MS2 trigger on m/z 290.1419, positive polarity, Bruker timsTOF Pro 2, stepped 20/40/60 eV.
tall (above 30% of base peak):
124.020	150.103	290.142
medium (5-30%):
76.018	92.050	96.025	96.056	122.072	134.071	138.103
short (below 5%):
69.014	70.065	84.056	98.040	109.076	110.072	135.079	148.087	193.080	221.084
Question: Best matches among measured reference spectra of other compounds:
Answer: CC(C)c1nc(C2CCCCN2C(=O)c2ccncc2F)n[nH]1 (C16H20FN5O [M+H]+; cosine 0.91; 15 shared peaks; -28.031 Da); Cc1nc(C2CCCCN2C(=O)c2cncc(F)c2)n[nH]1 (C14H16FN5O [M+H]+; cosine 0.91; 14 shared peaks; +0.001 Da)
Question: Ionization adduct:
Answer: [M+H]+
Question: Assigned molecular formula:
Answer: C14H16FN5O
Question: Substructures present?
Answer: amide, pyridine, piperidine, aryl fluoride
Question: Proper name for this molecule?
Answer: 3-fluoro-4-[2-(5-methyl-1H-1,2,4-triazol-3-yl)piperidine-1-carbonyl]pyridine
Question: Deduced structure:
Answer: Cc1nc(C2CCCCN2C(=O)c2ccncc2F)n[nH]1
